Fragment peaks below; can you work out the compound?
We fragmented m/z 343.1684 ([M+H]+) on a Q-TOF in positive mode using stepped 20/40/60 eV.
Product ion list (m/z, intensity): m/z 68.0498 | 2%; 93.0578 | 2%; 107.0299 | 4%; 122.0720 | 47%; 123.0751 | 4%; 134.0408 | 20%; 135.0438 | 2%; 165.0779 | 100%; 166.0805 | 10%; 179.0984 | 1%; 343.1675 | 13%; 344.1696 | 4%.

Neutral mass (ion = [M+H]+): 343.1684 - 1.0073 = 342.1611 Da.
Taking C17H19FN6O from the 55 candidates at 10 ppm (+2.0 ppm error, RDBE 11).
Reading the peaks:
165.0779 C7H9N4O+, loss of C10H11FN2
134.0408 C8H5FN+, loss of C9H15N5O
107.0299 C7H4F+, loss of C10H16N6O
Annotation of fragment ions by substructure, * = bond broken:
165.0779 *C(=O)NCc1nnc2n1CCC2
134.0408 *Cc1ccc(C#N)cc1F
107.0299 *Cc1ccc(*)cc1F
Structure: CCN(Cc1ccc(C#N)cc1F)C(=O)NCc1nnc2n1CCC2 (C17H19FN6O).
